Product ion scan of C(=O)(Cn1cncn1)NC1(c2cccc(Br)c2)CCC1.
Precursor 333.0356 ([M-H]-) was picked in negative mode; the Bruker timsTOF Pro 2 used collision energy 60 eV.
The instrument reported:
<peaks>
68.026 ... 100
78.919 ... 61
80.026 ... 8
</peaks>
